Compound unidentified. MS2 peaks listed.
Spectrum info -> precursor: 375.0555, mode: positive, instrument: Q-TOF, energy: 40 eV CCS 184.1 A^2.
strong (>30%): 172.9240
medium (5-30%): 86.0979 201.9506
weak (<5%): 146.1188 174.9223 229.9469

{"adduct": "[M+H]+", "formula": "C14H19BrN2O5", "smiles": "COC(=O)C(CC(C)C)NC(=O)CNC(=O)c1ccc(Br)o1"}
